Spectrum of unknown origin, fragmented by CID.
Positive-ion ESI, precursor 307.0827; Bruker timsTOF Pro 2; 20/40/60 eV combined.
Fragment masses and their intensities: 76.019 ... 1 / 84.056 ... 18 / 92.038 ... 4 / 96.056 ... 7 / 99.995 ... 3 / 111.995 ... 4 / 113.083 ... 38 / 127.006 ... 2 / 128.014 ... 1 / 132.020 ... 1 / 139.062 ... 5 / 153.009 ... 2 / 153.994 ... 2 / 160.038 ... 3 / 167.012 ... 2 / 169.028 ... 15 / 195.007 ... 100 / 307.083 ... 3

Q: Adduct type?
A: [M+H]+
Q: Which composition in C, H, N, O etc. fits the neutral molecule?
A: C11H11ClN8O
Q: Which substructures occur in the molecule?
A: urea; pyridine; aryl chloride
Q: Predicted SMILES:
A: Cn1cnnc1CNC(=O)Nc1nc2cc(Cl)ccn2n1
